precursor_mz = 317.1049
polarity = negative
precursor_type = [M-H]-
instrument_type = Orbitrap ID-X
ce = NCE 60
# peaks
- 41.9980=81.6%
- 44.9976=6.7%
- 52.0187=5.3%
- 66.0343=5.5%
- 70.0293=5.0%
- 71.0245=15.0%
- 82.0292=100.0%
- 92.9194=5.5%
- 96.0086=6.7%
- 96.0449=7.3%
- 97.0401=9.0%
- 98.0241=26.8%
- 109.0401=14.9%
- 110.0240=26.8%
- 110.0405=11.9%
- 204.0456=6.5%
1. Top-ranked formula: C15H15FN4O3
2. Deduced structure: C1(C(=O)NCc2nc(C)no2)CC(=O)N(c2ccc(F)cc2)C1
